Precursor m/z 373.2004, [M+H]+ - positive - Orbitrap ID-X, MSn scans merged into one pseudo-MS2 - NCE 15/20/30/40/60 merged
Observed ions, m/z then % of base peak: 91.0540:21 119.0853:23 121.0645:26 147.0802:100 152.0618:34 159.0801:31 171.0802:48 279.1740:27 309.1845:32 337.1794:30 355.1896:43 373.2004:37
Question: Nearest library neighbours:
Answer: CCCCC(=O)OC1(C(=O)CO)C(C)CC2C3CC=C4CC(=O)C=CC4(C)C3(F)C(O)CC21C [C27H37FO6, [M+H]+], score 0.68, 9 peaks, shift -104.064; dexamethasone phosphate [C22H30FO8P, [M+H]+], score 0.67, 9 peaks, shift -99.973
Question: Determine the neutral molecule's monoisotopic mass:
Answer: 372.1937
Question: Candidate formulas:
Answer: C22H28O5 (-1.5 ppm), C16H33ClO7 (+4.4 ppm), C10H26ClFN10O2 (+5.0 ppm); 31 CHNOPSFCl formulas within 5 ppm
Question: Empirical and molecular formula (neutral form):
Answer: C22H28O5
Question: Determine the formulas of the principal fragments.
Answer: 355.1896 C22H27O4+; 171.0802 C12H11O+; 147.0802 C10H11O+
Question: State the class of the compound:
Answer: Steroids and steroid derivatives / Hydroxysteroids
Question: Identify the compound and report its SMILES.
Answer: OC1(C(=O)CO)C(C)CC2C3CCC4=CC(=O)C=CC4(C)C3C(=O)CC21C
Question: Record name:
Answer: meprednisone
